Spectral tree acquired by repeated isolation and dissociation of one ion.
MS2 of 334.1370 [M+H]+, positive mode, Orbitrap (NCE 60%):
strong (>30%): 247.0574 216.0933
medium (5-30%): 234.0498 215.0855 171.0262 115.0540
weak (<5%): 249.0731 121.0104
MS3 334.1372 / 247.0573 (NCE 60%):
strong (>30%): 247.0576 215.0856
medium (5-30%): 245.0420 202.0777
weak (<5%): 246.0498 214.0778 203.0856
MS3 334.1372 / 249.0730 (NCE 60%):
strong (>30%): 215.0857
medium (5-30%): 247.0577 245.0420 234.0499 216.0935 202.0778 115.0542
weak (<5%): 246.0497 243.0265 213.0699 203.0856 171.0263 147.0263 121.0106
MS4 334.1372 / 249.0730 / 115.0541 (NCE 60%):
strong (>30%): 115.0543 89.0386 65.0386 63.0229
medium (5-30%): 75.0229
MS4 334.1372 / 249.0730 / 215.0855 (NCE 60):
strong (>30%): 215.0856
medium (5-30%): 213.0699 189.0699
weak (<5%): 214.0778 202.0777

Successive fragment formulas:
C20H20N3S+, minus C3H9N3 gives C17H11S+
C20H20N3S+, minus C3H7N3 gives C17H13S+, minus H2S gives C17H11+
Which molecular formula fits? C20H19N3S. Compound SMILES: c1ccc(Sc2cccc3ccccc23)c(CNC2=NCCN2)c1.
